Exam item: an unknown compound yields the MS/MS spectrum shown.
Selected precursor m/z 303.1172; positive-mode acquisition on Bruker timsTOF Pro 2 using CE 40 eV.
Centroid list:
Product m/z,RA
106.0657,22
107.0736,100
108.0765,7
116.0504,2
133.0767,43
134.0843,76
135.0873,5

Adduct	[M+H]+
Formula	C16H18N2O2S
Groups	aniline nitrogen; sulfonamide; benzene ring
Smiles	Cc1ccc(C)c(S(=O)(=O)Nc2ccc3c(c2)CCN3)c1
Name	N-(2,3-dihydro-1H-indol-5-yl)-2,5-dimethylbenzene-1-sulfonamide
